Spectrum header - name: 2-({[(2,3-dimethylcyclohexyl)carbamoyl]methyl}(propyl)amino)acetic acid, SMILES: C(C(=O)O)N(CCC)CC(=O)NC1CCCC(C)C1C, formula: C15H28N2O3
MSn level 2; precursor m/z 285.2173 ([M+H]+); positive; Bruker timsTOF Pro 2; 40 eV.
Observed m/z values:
+++ (>30%): 130.087 [C6H12NO2+],102.092 [C5H12NO+] | ++ (5-30%): 88.040 [C3H6NO2+],102.056 [C4H8NO2+],140.144 [C9H18N+],129.103 [C6H13N2O+] | + (<5%): 72.082 [C4H10N+],239.213 [C14H27N2O+]
Ion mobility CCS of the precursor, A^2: 176.7
